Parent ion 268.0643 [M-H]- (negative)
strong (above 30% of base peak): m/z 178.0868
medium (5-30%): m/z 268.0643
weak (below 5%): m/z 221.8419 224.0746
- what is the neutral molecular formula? C12H15NO4S
- Assign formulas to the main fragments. 224.0746 C11H14NO2S-; 178.0868 C10H12NO2-
- Structure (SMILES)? C1SCCC1(NC(=O)c1cc(C)oc1C)C(=O)O
- Instrument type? Orbitrap ID-X
- Which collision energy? NCE 20
